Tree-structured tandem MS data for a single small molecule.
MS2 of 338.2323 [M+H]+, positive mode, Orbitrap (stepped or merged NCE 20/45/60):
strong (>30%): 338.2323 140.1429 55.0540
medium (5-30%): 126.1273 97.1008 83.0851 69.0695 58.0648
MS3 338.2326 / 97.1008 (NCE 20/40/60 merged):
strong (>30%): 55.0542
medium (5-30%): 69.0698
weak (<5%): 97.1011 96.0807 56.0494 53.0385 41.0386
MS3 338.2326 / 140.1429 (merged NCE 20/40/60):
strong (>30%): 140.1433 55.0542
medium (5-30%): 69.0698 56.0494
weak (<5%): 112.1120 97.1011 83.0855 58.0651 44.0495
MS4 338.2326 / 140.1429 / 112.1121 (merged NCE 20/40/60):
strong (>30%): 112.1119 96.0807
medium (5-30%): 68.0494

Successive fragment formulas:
C19H32NO4+, minus C12H19NO4 gives C7H13+
C19H32NO4+, minus C10H14O4 gives C9H18N+, minus C2H4 gives C7H14N+
- Which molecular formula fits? C19H31NO4
- Which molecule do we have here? 1-[2-[2-(2,6-dimethoxyphenoxy)ethoxy]ethyl]-3,5-dimethylpiperidine
- Putative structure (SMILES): c1(OC)cccc(OC)c1OCCOCCN1CC(C)CC(C)C1
